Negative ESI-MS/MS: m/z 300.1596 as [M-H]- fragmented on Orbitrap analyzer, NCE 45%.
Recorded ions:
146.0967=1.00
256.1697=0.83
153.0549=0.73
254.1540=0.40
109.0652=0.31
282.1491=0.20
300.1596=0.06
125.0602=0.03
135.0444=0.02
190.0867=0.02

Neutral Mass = 301.1678
Precursor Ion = C18H22NO3-
Fragments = 256.1697 C17H22NO-; 254.1540 C17H20NO-; 153.0549 C8H9O3-; 146.0967 C10H12N-; 109.0652 C7H9O-
Neutral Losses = CO2 (carbon dioxide) to 256.1697, CH2O2 (formic acid (or H2O + CO)) to 254.1540
Formula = C18H23NO3
Rdbe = 8
Groups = carboxylic acid; amide; benzene ring
Smiles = C1CCC(C(=O)Nc2ccc3c(c2)CCCC3)C(C(=O)O)C1
